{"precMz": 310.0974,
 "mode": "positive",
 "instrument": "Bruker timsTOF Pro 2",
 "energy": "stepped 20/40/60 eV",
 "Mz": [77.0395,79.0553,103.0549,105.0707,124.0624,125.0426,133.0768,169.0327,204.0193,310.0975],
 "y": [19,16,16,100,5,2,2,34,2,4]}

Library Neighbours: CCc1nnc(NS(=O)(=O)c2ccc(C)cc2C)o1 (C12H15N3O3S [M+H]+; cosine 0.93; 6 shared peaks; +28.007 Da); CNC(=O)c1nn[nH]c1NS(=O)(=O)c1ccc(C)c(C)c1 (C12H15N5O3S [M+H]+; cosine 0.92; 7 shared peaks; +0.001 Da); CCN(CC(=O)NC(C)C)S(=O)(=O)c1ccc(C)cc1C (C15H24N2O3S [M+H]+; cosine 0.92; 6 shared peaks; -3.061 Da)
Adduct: [M+H]+
Formula: C12H15N5O3S
Smiles: CNC(=O)c1nn[nH]c1NS(=O)(=O)c1ccc(C)cc1C
